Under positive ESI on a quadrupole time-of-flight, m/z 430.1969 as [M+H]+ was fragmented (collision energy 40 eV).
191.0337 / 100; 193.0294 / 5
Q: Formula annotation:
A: C23H28FN3O2S
Q: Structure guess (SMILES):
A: CC(=O)N1CCCC(C(=O)N2CCN(Cc3ccc(-c4cccc(F)c4)s3)CC2)C1
